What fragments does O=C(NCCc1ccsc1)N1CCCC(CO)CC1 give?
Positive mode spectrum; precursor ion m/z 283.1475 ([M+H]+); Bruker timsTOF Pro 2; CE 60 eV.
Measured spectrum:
    65.0385|11.8 C5H5+
    67.0542|45.3 C5H7+
    70.0649|31.7 C4H8N+
    77.0387|44.4 C6H5+
    79.0538|8.5 C6H7+
    82.0649|12.0 C5H8N+
    83.0851|15.8 C6H11+
    84.0802|10.6 C5H10N+
    91.0548|13.0 C7H7+
    93.0696|19.1 C7H9+
    95.0860|29.2 C7H11+
    96.0806|14.5 C6H10N+
    110.0970|10.6 C7H12N+
    111.0270|100.0 C6H7S+
    112.1128|25.4 C7H14N+
    130.1223|9.9 C7H16NO+
Collision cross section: 162.5
